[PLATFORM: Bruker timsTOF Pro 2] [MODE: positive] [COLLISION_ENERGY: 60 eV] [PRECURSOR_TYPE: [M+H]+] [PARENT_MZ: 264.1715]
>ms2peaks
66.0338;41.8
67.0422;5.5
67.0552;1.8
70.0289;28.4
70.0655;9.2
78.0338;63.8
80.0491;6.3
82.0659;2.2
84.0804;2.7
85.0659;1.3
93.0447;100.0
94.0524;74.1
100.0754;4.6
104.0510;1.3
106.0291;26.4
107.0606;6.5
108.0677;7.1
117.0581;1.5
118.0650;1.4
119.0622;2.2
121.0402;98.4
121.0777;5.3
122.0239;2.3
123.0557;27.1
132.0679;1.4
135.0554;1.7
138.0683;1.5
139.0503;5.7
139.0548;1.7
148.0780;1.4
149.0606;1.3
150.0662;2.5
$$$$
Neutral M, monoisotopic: 263.1634. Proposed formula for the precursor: C14H22N3O2+. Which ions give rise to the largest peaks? 121.0402 C6H5N2O+; 94.0524 C5H6N2+; 93.0447 C5H5N2+. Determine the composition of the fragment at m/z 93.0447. C5H5N2+. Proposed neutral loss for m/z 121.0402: C8H17NO. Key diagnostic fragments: 70.0655 = pyrrolinium (proline/pyrrolidine immonium). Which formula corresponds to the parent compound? C14H21N3O2. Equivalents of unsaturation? 6. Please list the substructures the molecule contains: amide, alcohol, aniline nitrogen, pyridine, pyrrolidine. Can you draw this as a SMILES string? C1(CO)CCCN1C(=O)c1ccc(NC(C)C)nc1.
